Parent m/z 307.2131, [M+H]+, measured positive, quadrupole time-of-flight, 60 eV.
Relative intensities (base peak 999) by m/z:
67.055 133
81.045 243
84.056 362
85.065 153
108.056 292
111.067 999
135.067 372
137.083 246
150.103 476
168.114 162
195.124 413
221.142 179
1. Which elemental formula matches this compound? C16H26N4O2
2. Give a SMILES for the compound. CC1CC(Nc2cc(NC3CCCOC3)ncn2)CC(C)O1
